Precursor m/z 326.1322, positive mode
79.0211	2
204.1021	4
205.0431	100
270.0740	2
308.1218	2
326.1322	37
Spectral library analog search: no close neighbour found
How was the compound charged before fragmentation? [M+H]+
What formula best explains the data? C18H19N3OS
Identify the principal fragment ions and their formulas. 205.0431 C10H9N2OS+
Can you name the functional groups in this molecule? amide; thioether; benzene ring; imidazole
Report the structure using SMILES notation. Cc1ccc2nc(SCC(=O)Nc3ccc(C)c(C)c3)[nH]c2c1
Instrument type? Orbitrap ID-X
Energy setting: NCE 20
